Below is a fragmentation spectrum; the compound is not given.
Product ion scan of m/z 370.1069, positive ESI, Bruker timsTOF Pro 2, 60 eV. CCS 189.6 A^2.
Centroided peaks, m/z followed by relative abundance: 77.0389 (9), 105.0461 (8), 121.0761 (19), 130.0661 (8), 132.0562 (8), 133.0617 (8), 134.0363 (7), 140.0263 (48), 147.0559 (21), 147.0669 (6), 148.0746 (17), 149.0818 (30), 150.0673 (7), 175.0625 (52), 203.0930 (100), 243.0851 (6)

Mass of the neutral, [M+H]+ basis: 370.1069 - 1.0073 = 369.0996 Da
Mass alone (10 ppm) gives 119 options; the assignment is C18H16ClN5O2, error +1.0 ppm, RDBE 13.
Observed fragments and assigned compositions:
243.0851 C12H11N4O2+, loss of C6H6ClN
203.0930 C10H11N4O+, loss of C8H6ClNO
149.0818 C7H9N4+, loss of C11H8ClNO2
148.0746 C9H10NO+, loss of C9H7ClN4O
140.0263 C7H7ClN+, loss of C11H10N4O2
133.0617 C7H7N3+, loss of C11H10ClN2O2
132.0562 C7H6N3+, loss of C11H11ClN2O2
130.0661 C9H8N+, loss of C9H9ClN4O2
77.0389 C6H5+, loss of C12H12ClN5O2; phenyl
Suggested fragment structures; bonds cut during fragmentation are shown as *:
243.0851 *CC(CC(*)=O)C(=O)Nc1cnc2[nH]nc(C)c2c1
149.0818 *Nc1cnc2[nH]nc(C)c2c1
140.0263 *CN(*)c1ccccc1Cl
133.0617 *c1cnc2[nH]nc(C)c2c1
So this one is 1-(2-chlorophenyl)-N-{3-methyl-1H-pyrazolo[3,4-b]pyridin-5-yl}-5-oxopyrrolidine-3-carboxamide, C18H16ClN5O2, with SMILES Cc1n[nH]c2ncc(NC(=O)C3CC(=O)N(c4ccccc4Cl)C3)cc12.
